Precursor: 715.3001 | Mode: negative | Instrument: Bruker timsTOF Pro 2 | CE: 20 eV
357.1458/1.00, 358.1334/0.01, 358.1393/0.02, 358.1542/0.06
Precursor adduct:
[2M-H]-
Neutral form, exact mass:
358.1529
Which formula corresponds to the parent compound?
C19H22N2O5
Molecular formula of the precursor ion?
C38H43N4O10-
Which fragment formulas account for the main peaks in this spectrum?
357.1458 C19H21N2O5-
